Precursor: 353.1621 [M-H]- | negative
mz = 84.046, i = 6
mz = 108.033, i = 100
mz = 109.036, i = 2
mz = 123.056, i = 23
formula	C19H22N4O3
fragments	123.056 C6H7N2O-, 108.033 C5H4N2O-, 84.046 C4H6NO-
smiles	COc1ncccc1NC(=O)NC(CN1CCCC1=O)c1ccccc1
instrument	Bruker timsTOF Pro 2
collision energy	40 eV
ccs	200.2
